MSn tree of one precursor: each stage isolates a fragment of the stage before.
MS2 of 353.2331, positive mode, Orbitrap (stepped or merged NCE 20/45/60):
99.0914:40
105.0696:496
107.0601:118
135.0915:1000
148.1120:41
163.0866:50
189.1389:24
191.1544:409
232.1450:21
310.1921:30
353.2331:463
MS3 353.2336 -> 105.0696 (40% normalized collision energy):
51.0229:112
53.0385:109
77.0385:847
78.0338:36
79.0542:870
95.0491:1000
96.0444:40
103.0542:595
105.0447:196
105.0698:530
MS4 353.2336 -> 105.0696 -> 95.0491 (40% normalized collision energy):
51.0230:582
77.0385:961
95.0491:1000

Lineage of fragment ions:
C21H29N4O+ -(C13H20N4O)-> C8H9+
Question: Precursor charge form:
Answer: [M+H]+
Question: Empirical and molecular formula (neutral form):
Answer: C21H28N4O
Question: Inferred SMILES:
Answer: O=C(Cc1cnn2c1CCCC2)N1CCN(CCc2ccccc2)CC1
Question: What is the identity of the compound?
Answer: 1-[4-(2-phenylethyl)piperazin-1-yl]-2-{4H,5H,6H,7H-pyrazolo[1,5-a]pyridin-3-yl}ethan-1-one
